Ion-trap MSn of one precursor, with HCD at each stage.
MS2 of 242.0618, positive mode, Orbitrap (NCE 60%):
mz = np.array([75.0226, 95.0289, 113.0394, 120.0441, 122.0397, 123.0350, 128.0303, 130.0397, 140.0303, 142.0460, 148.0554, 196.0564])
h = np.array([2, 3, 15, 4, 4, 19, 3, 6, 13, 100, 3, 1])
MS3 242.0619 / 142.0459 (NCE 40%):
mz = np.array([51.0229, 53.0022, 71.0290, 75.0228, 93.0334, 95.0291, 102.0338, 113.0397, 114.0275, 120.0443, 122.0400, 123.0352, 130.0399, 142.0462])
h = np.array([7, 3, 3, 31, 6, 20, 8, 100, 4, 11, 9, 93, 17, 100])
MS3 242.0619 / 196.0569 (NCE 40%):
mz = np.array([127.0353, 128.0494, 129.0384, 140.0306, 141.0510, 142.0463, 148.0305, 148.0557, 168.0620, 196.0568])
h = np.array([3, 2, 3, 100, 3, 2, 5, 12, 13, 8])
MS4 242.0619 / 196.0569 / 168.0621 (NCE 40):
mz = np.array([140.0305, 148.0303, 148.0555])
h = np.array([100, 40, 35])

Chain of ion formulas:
C11H10F2NO3+, minus C4H4O3 gives C7H6F2N+
C11H10F2NO3+, minus CH2O2 gives C10H8F2NO+, minus CO gives C9H8F2N+
Question: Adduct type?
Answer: [M+H]+
Question: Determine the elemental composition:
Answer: C11H9F2NO3
Question: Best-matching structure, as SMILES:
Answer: O=C(O)C1CC(=O)N(c2c(F)cccc2F)C1
